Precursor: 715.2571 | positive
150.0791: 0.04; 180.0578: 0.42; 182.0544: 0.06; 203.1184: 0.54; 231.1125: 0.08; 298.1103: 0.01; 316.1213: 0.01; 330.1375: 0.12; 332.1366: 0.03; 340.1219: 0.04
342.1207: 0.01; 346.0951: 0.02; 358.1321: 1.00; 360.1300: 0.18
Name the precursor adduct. [2M+H]+
What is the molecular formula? C19H20ClN3O2
Elemental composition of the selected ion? C38H41Cl2N6O4+
Key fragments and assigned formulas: 358.1321 C19H21ClN3O2+, 340.1219 C19H19ClN3O+, 330.1375 C18H21ClN3O+, 231.1125 C13H15N2O2+, 203.1184 C12H15N2O+, 180.0578 C10H11ClN+
Substructures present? amide, lactam, aniline nitrogen, benzene ring, aryl chloride
Structural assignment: CC(=O)Nc1ccc(NC2CCCN(c3ccccc3Cl)C2=O)cc1
Instrument: Bruker timsTOF Pro 2
CE: 40 eV
Collision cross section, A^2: 255.4
